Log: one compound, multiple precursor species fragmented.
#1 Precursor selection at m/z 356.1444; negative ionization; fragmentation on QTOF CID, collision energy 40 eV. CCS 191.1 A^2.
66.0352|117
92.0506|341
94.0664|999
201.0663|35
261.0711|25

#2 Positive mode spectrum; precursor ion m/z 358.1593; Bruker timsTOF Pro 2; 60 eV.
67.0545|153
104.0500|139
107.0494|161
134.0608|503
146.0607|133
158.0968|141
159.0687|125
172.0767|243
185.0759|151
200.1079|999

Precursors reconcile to 357.1517 from 356.1444 as [M-H]-; 357.1520 from 358.1593 as [M+H]+.
{"formula": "C19H23N3O2S", "fragments": "from the [M+H]+ precursor, 200.1079 C13H14NO+; 172.0767 C11H10NO+; 134.0608 C8H8NO+; 107.0494 C7H7O+; 67.0545 C5H7+", "smiles": "Cc1c(NC(=O)C2(C#N)CCCC2)cccc1C(=O)N1CCSCC1"}
